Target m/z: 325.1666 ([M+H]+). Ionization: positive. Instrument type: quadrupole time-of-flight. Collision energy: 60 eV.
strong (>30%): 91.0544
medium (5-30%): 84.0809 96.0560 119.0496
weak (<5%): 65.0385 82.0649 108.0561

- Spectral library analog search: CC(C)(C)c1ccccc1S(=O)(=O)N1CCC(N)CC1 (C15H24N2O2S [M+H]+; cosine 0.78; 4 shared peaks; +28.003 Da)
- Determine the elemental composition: C18H20N4O2
- Formula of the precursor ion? C18H21N4O2+
- Main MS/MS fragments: 119.0496 C8H7O+; 96.0560 C4H6N3+; 91.0544 C7H7+; 84.0809 C5H10N+; 65.0385 C5H5+
- Which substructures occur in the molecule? amide; benzene ring; piperidine
- SMILES: O=C(C1Cc2ccccc2O1)N1CCC(Nc2cccnn2)CC1
